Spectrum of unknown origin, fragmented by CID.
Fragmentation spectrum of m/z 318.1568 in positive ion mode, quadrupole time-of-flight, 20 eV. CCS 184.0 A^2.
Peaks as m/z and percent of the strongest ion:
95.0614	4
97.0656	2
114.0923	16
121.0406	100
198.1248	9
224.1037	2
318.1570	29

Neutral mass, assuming [M+H]+: 318.1568 - 1.0073 = 317.1495 Da.
Candidate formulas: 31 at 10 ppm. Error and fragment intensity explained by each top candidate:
C12H20FN5O4 -1.3 ppm, 100%
C15H19N5O3 +2.3 ppm, 100%
C13H24N3O4P -2.9 ppm, 100%
C10H20ClN9O +5.0 ppm, 100%
Tie-break: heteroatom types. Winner C15H19N5O3 (+2.3 ppm, RDBE 9); runner-up C12H20FN5O4 needs more element kinds.
Explained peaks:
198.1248 C9H16N3O2+, loss of C6H4N2O
121.0406 C6H5N2O+, loss of C9H15N3O2
114.0923 C6H12NO+, loss of C9H8N4O2
95.0614 C5H7N2+, loss of C10H13N3O3
Annotation: Cc1noc(C(NC(=O)Nc2cccnc2)C2CCOCC2)n1, C15H19N5O3
